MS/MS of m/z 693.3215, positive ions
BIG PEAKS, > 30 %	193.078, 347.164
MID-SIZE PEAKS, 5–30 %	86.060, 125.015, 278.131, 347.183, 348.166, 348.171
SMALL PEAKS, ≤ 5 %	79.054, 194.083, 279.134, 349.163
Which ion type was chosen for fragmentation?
[2M+H]+
What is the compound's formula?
C18H23ClN4O
Determine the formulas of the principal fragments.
347.164 C18H24ClN4O+, 278.131 C16H21ClNO+, 193.078 C12H14Cl+
Structure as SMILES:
CN(C(=O)CCn1cncn1)C(c1ccc(Cl)cc1)C1CCCC1
MS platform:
Bruker timsTOF Pro 2
Which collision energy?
20/40/60 eV combined
